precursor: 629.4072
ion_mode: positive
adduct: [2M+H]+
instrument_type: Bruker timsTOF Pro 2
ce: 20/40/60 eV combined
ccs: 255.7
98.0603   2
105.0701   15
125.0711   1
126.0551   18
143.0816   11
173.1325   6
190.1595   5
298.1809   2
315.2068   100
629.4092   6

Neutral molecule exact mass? 314.1994. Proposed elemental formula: C19H26N2O2. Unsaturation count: 8. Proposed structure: Cc1cccc(C2(CNC(=O)C3CCNC(=O)C3)CCCC2)c1.
